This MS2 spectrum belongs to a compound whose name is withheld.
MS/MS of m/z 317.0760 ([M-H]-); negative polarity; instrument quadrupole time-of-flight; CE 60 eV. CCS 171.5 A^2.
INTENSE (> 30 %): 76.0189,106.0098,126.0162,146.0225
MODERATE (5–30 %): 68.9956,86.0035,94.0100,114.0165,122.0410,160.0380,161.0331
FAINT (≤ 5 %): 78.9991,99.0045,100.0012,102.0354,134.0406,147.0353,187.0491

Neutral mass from [M-H]-: 317.0760 + 1.0073 = 318.0833 Da.
Taking C13H13F3N2O4 from the 73 candidates at 10 ppm (+1.7 ppm error, RDBE 7).
Product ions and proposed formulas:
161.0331 C6H4F3N2-, loss of C7H8O4
146.0225 C6H3F3N-, loss of C7H9NO4
126.0162 C6H2F2N-, loss of C7H10FNO4
106.0098 C6HFN-, loss of C7H11F2NO4
76.0189 C5H2N-, loss of C8H10F3NO4
Interpreted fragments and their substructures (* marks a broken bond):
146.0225 *c1ccc(C(F)(F)F)cn1
76.0189 *c1ccc(*)nc1
These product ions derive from O=C(NC1(C(=O)O)CCOCC1)c1ccc(C(F)(F)F)cn1, molecular formula C13H13F3N2O4.
